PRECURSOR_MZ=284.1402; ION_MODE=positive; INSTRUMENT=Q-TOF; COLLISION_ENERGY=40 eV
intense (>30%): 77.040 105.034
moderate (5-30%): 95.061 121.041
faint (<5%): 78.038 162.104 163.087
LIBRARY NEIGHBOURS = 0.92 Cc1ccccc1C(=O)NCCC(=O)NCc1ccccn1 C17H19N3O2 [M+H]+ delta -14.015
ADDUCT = [M+H]+
NEUTRAL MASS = 283.1321
CANDIDATE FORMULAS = C9H17N9S (+0.6 ppm), C13H18FN3O3 (-1.0 ppm), C7H19FN7O2P (+2.6 ppm), C14H22NO3P (-2.8 ppm), C16H17N3O2 (+3.0 ppm); 20 CHNOPSFCl formulas within 10 ppm
FORMULA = C16H17N3O2
FRAGMENTS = 163.087 C9H11N2O+; 121.041 C6H5N2O+; 105.034 C7H5O+; 95.061 C5H7N2+; 77.040 C6H5+
GROUPS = amide, benzene ring, pyridine
NAME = 4-(phenylformamido)-N-(pyridin-3-yl)butanamide
SMILES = O=C(CCCNC(=O)c1ccccc1)Nc1cccnc1
